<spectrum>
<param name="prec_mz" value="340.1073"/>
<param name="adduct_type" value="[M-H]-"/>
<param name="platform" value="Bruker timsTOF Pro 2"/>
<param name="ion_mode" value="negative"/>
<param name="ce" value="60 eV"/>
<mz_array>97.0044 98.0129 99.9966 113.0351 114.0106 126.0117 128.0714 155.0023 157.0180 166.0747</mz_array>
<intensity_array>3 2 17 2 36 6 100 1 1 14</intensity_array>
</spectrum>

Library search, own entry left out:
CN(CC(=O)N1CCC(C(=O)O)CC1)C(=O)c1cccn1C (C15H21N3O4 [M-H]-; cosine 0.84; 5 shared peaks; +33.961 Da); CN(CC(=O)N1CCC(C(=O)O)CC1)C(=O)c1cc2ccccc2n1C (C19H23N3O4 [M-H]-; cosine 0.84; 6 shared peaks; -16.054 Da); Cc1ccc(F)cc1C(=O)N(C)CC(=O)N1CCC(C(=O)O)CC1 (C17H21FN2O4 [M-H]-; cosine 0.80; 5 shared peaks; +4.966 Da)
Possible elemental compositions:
C15H20ClN3O4 (+1.0 ppm), C13H25ClNO5P (-3.8 ppm), C13H24FNO4S2 (+4.4 ppm); 61 CHNOPSFCl formulas within 10 ppm
What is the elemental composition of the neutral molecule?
C15H20ClN3O4
Label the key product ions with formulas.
128.0714 C6H10NO2-; 126.0117 C6H5ClN-; 114.0106 C5H5ClN-; 99.9966 C4H3ClN-
SMILES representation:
CN(CC(=O)N1CCC(C(=O)O)CC1)C(=O)c1cc(Cl)cn1C
